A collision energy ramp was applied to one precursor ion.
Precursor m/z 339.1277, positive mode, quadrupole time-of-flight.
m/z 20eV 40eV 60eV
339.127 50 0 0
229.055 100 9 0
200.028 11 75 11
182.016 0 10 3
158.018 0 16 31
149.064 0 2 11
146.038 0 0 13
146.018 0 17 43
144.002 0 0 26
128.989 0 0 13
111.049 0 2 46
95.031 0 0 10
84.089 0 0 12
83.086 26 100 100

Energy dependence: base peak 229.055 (C10H11ClFN2O+) at low CE -> 83.086 (C6H11+) at high CE.
adduct	[M+H]+
fragments	229.055 C10H11ClFN2O+, 200.028 C9H8ClFNO+, 158.018 C7H6ClFN+, 149.064 C9H8FN+, 146.018 C6H6ClFN+, 144.002 C6H4ClFN+, 128.989 C6H3ClF+, 111.049 C6H6FN+
formula	C17H20ClFN2O2
name	N-(2-chloro-3-fluorophenyl)-1-cyclohexanecarbonylazetidine-3-carboxamide
smiles	O=C(Nc1cccc(F)c1Cl)C1CN(C(=O)C2CCCCC2)C1
